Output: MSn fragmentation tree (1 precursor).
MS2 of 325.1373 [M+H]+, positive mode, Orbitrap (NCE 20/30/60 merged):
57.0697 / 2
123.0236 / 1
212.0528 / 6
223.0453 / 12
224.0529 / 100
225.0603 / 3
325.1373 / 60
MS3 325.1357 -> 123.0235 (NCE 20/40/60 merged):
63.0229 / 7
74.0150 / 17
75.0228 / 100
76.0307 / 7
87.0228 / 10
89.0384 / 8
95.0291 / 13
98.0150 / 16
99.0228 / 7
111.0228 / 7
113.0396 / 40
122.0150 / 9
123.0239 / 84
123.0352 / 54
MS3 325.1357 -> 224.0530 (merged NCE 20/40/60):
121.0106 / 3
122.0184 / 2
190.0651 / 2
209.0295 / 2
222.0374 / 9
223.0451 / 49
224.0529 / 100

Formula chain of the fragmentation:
C19H21N2OS+ -(C5H11NO)-> C14H10NS+
Deduce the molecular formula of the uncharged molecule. C19H20N2OS
Inferred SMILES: CCCCC(=O)NCc1ccc(-c2nc3ccccc3s2)cc1
Identity: N-[4-(1,3-benzothiazol-2-yl)benzyl]pentanamide
